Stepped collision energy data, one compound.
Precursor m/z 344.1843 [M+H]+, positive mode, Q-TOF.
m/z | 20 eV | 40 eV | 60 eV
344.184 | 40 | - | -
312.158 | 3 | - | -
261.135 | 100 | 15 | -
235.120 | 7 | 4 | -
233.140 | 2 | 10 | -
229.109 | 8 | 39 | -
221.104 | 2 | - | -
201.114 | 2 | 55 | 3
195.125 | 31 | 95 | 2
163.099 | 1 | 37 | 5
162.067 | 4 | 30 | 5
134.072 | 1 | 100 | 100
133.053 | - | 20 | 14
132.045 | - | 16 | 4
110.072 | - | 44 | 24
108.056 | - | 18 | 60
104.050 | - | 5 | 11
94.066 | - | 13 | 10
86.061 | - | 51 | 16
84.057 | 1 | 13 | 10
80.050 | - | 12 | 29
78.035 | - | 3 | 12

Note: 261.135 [C13H17N4O2+] is the top peak at low CE, replaced by 134.072 [C7H8N3+] once the energy is high.
- Empirical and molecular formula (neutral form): C16H21N7O2
- Output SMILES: c1nn(C)cc1-c1cc(CN2CC(OC)CC2c2nc(C)n[nH]2)on1
